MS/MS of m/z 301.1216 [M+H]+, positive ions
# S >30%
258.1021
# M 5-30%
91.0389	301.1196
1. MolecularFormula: C14H13FN6O
2. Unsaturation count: 11
3. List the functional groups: benzene ring, aryl fluoride
4. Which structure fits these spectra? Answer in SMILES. Cc1cc(-c2nnn(Cc3noc(C4CC4)n3)n2)ccc1F
5. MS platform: Bruker timsTOF Pro 2
6. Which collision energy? 20 eV
7. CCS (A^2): 254.3
